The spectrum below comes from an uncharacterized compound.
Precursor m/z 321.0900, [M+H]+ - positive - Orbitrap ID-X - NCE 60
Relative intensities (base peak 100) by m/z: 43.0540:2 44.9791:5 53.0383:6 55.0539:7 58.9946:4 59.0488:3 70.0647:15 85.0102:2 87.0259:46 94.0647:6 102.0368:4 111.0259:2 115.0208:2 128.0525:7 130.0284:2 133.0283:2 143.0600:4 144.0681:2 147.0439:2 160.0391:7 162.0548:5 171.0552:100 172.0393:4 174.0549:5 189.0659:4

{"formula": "C15H16N2O4S", "smiles": "CC1(C)SC(CN2C(=O)c3ccccc3C2=O)NC1C(=O)O"}
